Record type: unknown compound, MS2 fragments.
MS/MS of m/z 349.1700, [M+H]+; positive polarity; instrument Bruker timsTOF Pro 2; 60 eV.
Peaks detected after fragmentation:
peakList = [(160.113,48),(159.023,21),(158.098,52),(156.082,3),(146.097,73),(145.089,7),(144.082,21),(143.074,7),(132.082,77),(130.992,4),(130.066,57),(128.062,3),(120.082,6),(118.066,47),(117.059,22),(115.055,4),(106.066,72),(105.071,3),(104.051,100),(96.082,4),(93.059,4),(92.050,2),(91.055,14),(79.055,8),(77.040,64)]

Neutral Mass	348.1620
Precursor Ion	C17H25N4O2S+
Fragments	146.097 C10H12N+; 132.082 C9H10N+; 106.066 C7H8N+; 104.051 C7H6N+; 77.040 C6H5+
Diagnostic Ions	77.040 = phenyl
Formula	C17H24N4O2S
Rdbe	8
Groups	aniline nitrogen; sulfonamide; benzene ring; piperidine; pyrazole
Smiles	CCn1cc(S(=O)(=O)N(C)C2CCCN(c3ccccc3)C2)cn1
